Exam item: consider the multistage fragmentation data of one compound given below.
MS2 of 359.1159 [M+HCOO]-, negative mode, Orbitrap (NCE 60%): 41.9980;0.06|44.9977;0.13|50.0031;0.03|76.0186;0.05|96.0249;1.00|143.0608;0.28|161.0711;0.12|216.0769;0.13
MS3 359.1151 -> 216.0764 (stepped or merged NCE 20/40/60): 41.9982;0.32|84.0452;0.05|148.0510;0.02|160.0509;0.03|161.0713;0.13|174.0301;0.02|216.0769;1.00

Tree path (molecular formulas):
C17H16FN4O4- -(C6H6FNO2)-> C11H10N3O2-
{"formula": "C16H15FN4O2", "smiles": "O=C(NCc1cncc(N2CCCC2=O)c1)c1cncc(F)c1"}
